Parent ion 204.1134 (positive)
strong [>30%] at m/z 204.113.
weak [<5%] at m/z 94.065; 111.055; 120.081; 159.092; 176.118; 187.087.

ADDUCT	[M+H]+
FORMULA	C11H13N3O
PRECURSOR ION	C11H14N3O+
CLASS	Benzene and substituted derivatives / Aniline and substituted anilines
SMILES	CC1CC(=O)NN=C1c1ccc(N)cc1
INSTRUMENT	Orbitrap ID-X
COLLISION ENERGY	NCE 20%
